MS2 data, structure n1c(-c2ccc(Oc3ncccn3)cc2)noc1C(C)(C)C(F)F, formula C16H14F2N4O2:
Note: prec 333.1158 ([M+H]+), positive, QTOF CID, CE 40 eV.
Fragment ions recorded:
{"peaks": [[65.020,16],[93.051,18],[97.040,6],[130.065,6],[155.061,38],[170.072,65],[171.056,66],[198.067,74],[212.070,17],[213.077,21],[214.062,71],[267.088,6],[281.104,9],[282.111,6],[290.111,100],[333.117,44]]}
CCS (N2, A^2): 188.6
